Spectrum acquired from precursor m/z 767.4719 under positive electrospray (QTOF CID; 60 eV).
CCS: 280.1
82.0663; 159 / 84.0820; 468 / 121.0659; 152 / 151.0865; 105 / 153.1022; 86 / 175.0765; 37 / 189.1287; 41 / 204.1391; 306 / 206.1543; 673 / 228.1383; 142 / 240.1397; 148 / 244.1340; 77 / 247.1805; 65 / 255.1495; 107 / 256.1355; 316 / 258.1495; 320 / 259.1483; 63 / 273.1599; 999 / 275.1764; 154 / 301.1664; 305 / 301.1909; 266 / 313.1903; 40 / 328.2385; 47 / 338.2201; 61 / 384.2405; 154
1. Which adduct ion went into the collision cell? [2M+H]+
2. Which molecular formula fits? C21H29N5O2
3. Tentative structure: COc1ccc(CC2CCCCN2C(=O)c2cn(C3CCNCC3)nn2)cc1
